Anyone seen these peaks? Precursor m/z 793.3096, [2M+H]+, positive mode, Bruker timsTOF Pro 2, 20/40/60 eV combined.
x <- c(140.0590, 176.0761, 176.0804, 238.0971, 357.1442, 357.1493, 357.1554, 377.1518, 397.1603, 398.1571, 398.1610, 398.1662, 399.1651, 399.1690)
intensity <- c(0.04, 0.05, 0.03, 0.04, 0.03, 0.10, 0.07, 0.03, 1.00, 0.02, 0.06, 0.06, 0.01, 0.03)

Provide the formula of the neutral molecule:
C17H19F3N6O2
In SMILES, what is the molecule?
Cc1nc2cc(O)nn2c(C)c1CCC(=O)NCc1c(C(F)(F)F)cnn1C
